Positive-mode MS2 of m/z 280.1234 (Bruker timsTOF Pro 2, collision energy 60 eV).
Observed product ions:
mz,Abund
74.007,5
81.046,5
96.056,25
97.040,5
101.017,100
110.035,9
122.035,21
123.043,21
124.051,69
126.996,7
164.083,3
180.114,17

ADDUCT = [M+H]+
FORMULA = C12H17N5OS
SMILES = CC(C)(C)Cc1cc(NC(=O)Nc2nccs2)n[nH]1
